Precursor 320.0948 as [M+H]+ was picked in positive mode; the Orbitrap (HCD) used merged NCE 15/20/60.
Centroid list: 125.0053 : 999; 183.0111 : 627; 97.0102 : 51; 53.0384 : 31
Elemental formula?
C16H17NO4S
Propose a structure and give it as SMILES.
C(=O)(COC(=O)c1sccc1C)Nc1cc(C)ccc1OC
